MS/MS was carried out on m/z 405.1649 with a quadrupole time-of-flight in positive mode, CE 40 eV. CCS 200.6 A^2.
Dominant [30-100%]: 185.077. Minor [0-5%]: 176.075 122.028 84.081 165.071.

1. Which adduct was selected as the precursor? [M+H]+
2. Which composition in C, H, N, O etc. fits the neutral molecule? C21H25FN2O3S
3. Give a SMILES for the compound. C(NC(=O)C1CCN(S(=O)(=O)CC)CC1)c1ccc(-c2ccccc2)cc1F
4. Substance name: 1-(ethanesulfonyl)-N-({3-fluoro-[1,1'-biphenyl]-4-yl}methyl)piperidine-4-carboxamide
